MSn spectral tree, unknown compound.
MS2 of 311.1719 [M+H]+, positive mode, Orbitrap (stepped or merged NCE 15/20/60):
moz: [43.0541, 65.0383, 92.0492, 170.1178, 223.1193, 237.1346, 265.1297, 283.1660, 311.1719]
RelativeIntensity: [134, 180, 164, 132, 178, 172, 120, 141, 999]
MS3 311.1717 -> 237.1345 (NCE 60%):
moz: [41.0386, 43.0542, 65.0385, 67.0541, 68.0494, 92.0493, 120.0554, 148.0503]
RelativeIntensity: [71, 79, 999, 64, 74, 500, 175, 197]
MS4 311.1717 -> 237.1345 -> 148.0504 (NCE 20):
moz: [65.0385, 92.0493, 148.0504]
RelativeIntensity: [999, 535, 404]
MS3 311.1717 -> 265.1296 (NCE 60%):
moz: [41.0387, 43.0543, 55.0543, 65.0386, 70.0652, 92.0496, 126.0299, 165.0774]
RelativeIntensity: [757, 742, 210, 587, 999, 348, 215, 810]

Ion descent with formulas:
C14H23N4O4+ -(C3H6O2)-> C11H17N4O2+ -(C4H11NO)-> C7H6N3O+
C14H23N4O4+ -(C2H6O)-> C12H17N4O3+
Q: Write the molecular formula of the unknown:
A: C14H22N4O4
Q: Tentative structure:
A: CCCOCC(=O)N1CCCC1c1n[nH]nc1C(=O)OCC
